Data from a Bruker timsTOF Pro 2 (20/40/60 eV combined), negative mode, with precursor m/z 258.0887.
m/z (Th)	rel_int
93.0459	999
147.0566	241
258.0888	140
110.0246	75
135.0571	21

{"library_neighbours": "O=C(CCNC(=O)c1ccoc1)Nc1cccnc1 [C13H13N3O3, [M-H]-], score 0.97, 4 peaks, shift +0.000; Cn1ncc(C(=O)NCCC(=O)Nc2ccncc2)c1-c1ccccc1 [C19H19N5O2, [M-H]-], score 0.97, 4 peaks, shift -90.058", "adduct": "[M-H]-", "formula": "C13H13N3O3", "smiles": "O=C(CCNC(=O)c1ccoc1)Nc1ccncc1", "name": "3-[(furan-3-yl)formamido]-N-(pyridin-4-yl)propanamide"}
